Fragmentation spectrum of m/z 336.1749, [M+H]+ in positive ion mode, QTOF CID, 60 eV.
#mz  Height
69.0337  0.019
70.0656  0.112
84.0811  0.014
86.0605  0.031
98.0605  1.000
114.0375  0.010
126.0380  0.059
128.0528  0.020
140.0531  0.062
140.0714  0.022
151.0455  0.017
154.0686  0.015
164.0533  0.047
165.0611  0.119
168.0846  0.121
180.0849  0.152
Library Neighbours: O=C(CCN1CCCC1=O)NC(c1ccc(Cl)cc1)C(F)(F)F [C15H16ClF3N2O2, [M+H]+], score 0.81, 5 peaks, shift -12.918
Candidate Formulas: C14H26FN3O3S (-0.8 ppm), C17H25N3O2S (+2.6 ppm), C9H24ClF2N7O2 (+8.4 ppm); 37 CHNOPSFCl formulas within 10 ppm
Formula: C17H25N3O2S
Diagnostic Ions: 70.0656 = pyrrolinium (proline/pyrrolidine immonium)
Rdbe: 7
Smiles: Cc1nc(C2CCCN(C(=O)CCN3CCCC3=O)C2)sc1C
